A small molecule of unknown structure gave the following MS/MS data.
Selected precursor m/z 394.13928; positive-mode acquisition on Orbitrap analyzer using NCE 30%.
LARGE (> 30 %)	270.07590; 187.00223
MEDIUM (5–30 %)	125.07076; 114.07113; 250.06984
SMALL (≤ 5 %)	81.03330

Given [M+H]+, one obtains M = 394.13928 - 1.0073 = 393.1320 Da.
Of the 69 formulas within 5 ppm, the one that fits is C19H21F2N3O2S (-0.6 ppm, RDBE 10).
Fragment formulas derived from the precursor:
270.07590 C13H14F2NOS+, loss of C6H8N2O
250.06984 C13H13FNOS+, loss of C6H9FN2O
187.00223 C8H5F2OS+, loss of C11H17N3O
125.07076 C6H9N2O+, loss of C13H13F2NOS
Substructure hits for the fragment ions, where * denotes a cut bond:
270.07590 *C1CCCN(C(=O)c2ccccc2SC(F)F)C1
187.00223 *C(=O)c1ccccc1SC(F)F
125.07076 *Oc1cc(C)nc(C)n1
The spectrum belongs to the C19H21F2N3O2S compound Cc1cc(OC2CCCN(C(=O)c3ccccc3SC(F)F)C2)nc(C)n1.
